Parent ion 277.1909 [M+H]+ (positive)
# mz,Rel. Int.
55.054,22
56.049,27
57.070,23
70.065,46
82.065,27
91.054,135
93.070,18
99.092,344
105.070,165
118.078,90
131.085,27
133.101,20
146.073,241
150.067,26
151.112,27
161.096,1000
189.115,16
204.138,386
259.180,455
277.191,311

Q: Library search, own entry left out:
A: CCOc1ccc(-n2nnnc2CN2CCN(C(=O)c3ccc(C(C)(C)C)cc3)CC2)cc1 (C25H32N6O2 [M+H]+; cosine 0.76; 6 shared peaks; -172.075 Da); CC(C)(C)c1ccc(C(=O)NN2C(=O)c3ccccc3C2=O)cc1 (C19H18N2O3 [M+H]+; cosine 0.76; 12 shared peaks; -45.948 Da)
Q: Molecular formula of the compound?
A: C16H24N2O2
Q: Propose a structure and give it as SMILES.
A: CC(C)(C)c1ccc(C(=O)N2CCNCC(O)C2)cc1
Q: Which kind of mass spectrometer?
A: Orbitrap ID-X
Q: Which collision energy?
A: stepped or merged NCE 20/30/60
